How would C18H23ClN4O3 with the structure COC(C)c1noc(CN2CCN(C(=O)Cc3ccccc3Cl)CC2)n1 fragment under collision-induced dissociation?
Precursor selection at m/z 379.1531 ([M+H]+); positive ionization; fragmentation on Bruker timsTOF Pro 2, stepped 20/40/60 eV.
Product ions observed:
strong (>30%): 125.016 251.095
medium (5-30%): 99.092
weak (<5%): 70.066 196.053 222.069
CCS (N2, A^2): 185.3
